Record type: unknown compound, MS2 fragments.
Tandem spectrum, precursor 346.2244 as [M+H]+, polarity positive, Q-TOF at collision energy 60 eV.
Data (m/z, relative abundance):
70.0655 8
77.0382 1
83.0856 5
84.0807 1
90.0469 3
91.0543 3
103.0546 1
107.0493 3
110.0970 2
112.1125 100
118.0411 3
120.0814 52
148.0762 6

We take [M+H]+, so the intact neutral weighs 346.2244 - 1.0073 = 345.2171 Da.
Neutral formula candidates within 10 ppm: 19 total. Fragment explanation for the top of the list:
C18H27N5O2 +1.9 ppm, 100%
C13H28ClN9 +4.4 ppm, 99%
C13H25F2N9 -8.6 ppm, 98%
C16H26F3N5 +9.0 ppm, 98%
C23H27N3 -9.8 ppm, 97%
On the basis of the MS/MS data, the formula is C18H27N5O2 (+1.9 ppm; 8 rings and double bonds).
Sub-formulas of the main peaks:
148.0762 C9H10NO+, loss of C9H18N4O
120.0814 C8H10N+, loss of C10H18N4O2
118.0411 C6H4N3+, loss of C12H24N2O2
112.1125 C7H14N+, loss of C11H14N4O2
107.0493 C7H7O+, loss of C11H21N5O
83.0856 C6H11+, loss of C12H17N5O2
70.0655 C4H8N+, loss of C14H20N4O2; pyrrolinium (proline/pyrrolidine immonium)
The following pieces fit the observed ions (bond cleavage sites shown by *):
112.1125 *CN1CCC(C)(C)C1
83.0856 *CCC(C)(C)C*
In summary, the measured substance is CC1(C)CCN(CC(=O)N2CCN(c3ncccc3C(N)=O)CC2)C1, of composition C18H27N5O2.
